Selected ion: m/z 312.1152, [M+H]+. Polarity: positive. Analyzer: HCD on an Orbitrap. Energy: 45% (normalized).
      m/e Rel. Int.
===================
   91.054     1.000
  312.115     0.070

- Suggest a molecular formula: C19H18ClNO
- The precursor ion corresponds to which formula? C19H19ClNO+
- Determine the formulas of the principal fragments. 91.054 C7H7+
- Annotation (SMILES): O=C1C=C(NCc2ccccc2)CC(c2ccc(Cl)cc2)C1
